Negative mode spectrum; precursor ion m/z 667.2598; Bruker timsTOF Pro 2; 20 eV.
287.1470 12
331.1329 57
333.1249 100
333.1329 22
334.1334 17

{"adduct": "[2M-H]-", "formula": "C17H19FN2O4"}
